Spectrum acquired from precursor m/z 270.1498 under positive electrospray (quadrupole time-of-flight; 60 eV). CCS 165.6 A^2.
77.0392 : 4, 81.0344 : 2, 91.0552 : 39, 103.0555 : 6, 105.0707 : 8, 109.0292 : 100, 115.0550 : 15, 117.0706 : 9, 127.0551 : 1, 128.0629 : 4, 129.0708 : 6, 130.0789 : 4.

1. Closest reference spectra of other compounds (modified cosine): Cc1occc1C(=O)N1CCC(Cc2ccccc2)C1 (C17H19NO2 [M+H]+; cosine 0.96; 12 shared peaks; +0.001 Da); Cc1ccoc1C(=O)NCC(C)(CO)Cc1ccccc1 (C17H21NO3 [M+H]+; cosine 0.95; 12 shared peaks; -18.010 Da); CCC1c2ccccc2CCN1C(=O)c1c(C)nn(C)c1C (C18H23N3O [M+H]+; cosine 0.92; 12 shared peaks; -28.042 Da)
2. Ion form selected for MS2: [M+H]+
3. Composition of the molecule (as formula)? C17H19NO2
4. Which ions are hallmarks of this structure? 91.0552 = benzyl/tropylium, 77.0392 = phenyl
5. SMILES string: Cc1occc1C(=O)N1CCC(c2ccccc2)CC1
